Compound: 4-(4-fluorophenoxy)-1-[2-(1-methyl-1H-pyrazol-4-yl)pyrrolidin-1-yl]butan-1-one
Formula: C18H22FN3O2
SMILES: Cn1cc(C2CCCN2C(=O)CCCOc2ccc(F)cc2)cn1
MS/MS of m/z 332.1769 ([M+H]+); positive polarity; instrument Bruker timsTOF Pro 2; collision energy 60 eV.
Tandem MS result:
+++ (30-100%): [70.067 [C4H8N+] / 93.058 / 94.067 / 95.062 / 133.077 / 135.093]
++ (5-30%): [77.040 / 91.055 / 92.051 / 95.030 [C6H4F+] / 108.082 / 109.078 / 119.061 / 120.069 / 125.041 [C7H6FO+]]
Ion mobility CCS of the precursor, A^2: 182.9
